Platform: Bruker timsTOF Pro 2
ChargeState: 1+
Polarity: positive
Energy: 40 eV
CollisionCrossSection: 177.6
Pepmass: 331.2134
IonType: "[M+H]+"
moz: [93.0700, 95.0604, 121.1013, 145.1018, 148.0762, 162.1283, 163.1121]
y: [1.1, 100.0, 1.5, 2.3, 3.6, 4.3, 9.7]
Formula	C18H26N4O2
Smiles	Cc1cc2c(o1)CC(C)(C)CC2NC(=O)N(C)Cc1cnn(C)c1
